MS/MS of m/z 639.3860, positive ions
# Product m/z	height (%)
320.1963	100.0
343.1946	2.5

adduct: [2M+H]+
neutral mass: 319.1896
formula: C17H25N3O3
fragments: 320.1963 C17H26N3O3+
instrument: Bruker timsTOF Pro 2
collision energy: 20 eV
ccs: 253.6
